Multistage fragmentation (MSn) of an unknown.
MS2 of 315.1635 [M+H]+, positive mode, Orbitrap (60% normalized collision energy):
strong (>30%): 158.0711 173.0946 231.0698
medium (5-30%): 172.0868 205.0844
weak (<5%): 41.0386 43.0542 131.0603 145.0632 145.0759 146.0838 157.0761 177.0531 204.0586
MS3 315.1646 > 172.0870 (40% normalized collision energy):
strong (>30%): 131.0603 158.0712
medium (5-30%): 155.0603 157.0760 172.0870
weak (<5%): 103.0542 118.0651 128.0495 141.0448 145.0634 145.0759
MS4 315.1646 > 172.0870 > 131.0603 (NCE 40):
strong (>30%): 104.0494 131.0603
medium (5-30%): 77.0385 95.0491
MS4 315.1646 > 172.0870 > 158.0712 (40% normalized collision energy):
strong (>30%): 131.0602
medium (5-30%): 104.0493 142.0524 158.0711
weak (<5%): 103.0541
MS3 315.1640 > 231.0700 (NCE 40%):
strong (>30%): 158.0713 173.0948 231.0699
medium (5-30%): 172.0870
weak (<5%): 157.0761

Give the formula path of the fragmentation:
C17H23N4S+ -(C6H12)-> C11H11N4S+
1. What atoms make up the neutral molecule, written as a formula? C17H22N4S
2. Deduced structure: CCCCCCSc1nnc2c(n1)[nH]c1ccc(CC)cc12
